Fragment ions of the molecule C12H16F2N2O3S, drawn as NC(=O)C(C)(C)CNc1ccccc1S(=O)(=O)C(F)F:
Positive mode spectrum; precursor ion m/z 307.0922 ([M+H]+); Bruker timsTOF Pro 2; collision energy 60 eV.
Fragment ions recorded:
moderate, 5-30%: 97.0112
intense, >30%: 104.0498 [C7H6N+], 80.0496 [C5H6N+], 124.0218 [C6H6NS+], 119.0368, 92.0496 [C6H6N+], 134.0063, 109.0106
